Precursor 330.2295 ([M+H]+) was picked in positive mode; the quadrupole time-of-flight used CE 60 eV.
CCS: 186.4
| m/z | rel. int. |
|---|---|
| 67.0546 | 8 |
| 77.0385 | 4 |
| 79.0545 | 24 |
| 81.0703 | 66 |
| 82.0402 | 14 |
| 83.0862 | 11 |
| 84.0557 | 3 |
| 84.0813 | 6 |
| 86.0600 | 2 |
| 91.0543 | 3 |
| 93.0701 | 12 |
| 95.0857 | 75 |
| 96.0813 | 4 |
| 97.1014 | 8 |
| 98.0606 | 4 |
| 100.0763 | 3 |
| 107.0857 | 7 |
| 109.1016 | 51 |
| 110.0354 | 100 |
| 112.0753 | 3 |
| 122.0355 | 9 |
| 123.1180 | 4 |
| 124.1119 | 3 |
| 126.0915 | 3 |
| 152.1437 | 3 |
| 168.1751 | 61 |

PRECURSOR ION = C18H28N5O+
FRAGMENTS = 168.1751 C11H22N+; 110.0354 C4H4N3O+; 109.1016 C8H13+; 95.0857 C7H11+; 93.0701 C7H9+; 82.0402 C3H4N3+; 81.0703 C6H9+; 79.0545 C6H7+
FORMULA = C18H27N5O
SMILES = N#CCCn1ccc(NC(=O)N2CCCC3(CCCCC3)CC2)n1
